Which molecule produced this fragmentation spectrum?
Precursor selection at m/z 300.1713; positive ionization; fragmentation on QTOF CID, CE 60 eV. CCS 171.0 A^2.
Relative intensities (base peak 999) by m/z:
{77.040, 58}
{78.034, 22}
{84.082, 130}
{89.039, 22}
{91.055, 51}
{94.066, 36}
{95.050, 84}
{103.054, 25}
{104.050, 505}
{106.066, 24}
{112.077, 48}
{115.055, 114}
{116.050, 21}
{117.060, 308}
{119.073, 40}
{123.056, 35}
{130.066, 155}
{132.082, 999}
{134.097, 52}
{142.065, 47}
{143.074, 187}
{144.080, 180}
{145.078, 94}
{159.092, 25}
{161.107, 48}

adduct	[M+H]+
neutral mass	299.1634
precursor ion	C17H22N3O2+
fragments	144.080 C10H10N+, 143.074 C10H9N+, 132.082 C9H10N+, 130.066 C9H8N+, 117.060 C8H7N+, 115.055 C9H7+, 104.050 C7H6N+, 84.082 C5H10N+
formula	C17H21N3O2
rdbe	9
groups	amide; lactam; pyridine
smiles	O=C1CCCCC(C(=O)N2CCC=C(c3ccncc3)C2)N1
